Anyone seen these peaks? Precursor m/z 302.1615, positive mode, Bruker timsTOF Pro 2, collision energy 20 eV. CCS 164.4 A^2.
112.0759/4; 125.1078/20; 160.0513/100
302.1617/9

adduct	[M+H]+
formula	C15H19N5O2
precursor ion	C15H20N5O2+
fragments	160.0513 C8H6N3O+, 125.1078 C7H13N2+, 112.0759 C6H10NO+
smiles	Cc1ccn2ncc(C(=O)N(C)CCN3CCCC3=O)c2n1
